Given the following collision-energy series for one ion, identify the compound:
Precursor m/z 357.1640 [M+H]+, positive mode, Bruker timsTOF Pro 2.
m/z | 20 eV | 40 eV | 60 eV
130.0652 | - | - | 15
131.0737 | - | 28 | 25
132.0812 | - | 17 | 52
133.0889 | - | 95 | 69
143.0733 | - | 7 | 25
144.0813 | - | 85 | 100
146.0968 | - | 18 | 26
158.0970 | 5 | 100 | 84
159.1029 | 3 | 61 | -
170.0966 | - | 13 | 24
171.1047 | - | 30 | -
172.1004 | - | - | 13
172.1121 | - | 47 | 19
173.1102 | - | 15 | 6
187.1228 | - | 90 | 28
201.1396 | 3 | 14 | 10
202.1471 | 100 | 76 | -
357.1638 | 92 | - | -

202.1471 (C13H18N2+) dominates at low energy and 144.0813 (C10H10N+) at high energy.
1. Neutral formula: C20H24N2O2S
2. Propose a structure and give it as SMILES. Cc1ccc(S(=O)(=O)N2c3ccc(C)cc3C3CN(C)CCC32)cc1
